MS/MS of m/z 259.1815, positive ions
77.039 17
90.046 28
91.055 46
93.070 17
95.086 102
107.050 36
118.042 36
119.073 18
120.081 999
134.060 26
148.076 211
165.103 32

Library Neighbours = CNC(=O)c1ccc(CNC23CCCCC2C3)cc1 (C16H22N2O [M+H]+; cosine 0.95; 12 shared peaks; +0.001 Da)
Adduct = [M+H]+
Formula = C16H22N2O
Fragments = 148.076 C9H10NO+; 120.081 C8H10N+; 95.086 C7H11+
Name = 4-[({bicyclo[2.2.1]heptan-2-yl}amino)methyl]-N-methylbenzamide
Smiles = CNC(=O)c1ccc(CNC2CC3CCC2C3)cc1
Instrument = Bruker timsTOF Pro 2
Collision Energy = 40 eV
